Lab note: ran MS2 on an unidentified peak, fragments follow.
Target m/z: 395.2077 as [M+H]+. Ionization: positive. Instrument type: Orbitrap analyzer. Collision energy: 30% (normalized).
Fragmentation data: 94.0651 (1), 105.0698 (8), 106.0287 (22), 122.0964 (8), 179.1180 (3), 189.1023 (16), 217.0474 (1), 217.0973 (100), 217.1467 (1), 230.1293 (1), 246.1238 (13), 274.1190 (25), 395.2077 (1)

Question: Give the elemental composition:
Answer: C22H26N4O3
Question: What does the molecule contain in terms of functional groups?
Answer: amide, benzene ring, pyridine, piperidine
Question: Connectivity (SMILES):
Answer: O=C(CNC(=O)C1CCCN(C(=O)c2ccncc2)C1)NCCc1ccccc1
